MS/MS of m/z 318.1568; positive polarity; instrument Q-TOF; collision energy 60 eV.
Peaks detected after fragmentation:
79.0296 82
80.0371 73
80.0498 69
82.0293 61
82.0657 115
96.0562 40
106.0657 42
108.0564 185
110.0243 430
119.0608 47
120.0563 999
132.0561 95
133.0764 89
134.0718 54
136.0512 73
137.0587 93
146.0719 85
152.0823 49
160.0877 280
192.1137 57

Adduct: [M+H]+
Neutral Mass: 317.1488
Precursor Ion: C15H20N5O3+
Formula: C15H19N5O3
Rdbe: 9
Groups: amide, methoxy, aniline nitrogen, pyrrolidine, pyrimidine
Smiles: COC1CC(CNC(=O)c2coc(C)n2)N(c2ccncn2)C1
